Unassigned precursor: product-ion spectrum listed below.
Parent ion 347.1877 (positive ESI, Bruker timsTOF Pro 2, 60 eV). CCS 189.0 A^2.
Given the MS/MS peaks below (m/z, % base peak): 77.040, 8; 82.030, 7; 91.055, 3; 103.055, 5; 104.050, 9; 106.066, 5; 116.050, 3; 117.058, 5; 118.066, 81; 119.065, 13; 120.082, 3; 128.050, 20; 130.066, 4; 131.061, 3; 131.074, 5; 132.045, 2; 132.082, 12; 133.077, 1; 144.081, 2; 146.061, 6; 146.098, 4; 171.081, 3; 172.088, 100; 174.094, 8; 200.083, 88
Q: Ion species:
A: [M+H]+
Q: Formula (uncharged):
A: C21H22N4O
Q: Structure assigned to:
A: 1-(4-methyl-1,2,3,4-tetrahydroquinolin-1-yl)-2-(4-methyl-5-phenyl-4H-1,2,4-triazol-3-yl)ethan-1-one
Q: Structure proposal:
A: CC1CCN(C(=O)Cc2nnc(-c3ccccc3)n2C)c2ccccc21
